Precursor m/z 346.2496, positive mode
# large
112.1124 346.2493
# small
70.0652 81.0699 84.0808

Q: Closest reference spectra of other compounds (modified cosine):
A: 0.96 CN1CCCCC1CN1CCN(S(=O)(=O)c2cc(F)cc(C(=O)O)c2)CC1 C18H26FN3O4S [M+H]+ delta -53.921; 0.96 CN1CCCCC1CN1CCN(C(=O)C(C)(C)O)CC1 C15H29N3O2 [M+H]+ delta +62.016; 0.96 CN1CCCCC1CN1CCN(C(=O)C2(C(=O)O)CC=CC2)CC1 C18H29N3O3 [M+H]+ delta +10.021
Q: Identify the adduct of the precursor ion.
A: [M+H]+
Q: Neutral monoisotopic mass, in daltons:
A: 345.2416
Q: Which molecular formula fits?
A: C20H31N3O2
Q: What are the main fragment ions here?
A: 112.1124 C7H14N+
Q: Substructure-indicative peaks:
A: 84.0808 = tetrahydropyridinium (piperidine type)
Q: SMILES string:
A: C1CN(C(=O)Cc2cccc(OC)c2)CCN1CC1CCCCN1C
Q: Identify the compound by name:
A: 2-(3-methoxyphenyl)-1-{4-[(1-methylpiperidin-2-yl)methyl]piperazin-1-yl}ethan-1-one
Q: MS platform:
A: Bruker timsTOF Pro 2
Q: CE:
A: 20/40/60 eV combined
Q: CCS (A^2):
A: 175.6
